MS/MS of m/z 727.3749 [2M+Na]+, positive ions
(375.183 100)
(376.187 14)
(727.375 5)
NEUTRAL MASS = 352.1933
FORMULA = C17H28N4O2S
RDBE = 6
INSTRUMENT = Bruker timsTOF Pro 2
COLLISION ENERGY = 20/40/60 eV combined
CCS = 289.1
